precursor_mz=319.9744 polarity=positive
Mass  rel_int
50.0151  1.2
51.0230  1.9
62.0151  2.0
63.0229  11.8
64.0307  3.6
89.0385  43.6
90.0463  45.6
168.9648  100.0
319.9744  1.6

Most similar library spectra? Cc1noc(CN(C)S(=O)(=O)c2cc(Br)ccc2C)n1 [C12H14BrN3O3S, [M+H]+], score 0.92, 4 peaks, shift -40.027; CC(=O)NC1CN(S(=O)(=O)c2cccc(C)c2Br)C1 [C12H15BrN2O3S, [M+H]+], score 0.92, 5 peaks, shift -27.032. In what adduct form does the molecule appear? [M+H]+. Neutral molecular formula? C14H10BrNOS. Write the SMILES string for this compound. Brc1ccc(CSc2nc3ccccc3o2)cc1. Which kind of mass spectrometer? Orbitrap ID-X, MSn scans merged into one pseudo-MS2. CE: merged NCE 15/20/40/60.
